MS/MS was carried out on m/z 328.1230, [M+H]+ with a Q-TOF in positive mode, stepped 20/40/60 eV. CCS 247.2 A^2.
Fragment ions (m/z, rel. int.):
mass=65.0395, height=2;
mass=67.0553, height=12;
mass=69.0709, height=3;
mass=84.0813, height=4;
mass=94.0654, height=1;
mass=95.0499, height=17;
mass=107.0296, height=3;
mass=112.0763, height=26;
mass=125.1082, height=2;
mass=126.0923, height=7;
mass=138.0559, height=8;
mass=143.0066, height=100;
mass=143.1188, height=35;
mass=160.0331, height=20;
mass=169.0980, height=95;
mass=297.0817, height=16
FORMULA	C15H19ClFN3O2
NAME	2-({[(4-chloro-2-fluorophenyl)methyl]carbamoyl}amino)-N-methylcyclopentane-1-carboxamide
SMILES	CNC(=O)C1CCCC1NC(=O)NCc1ccc(Cl)cc1F
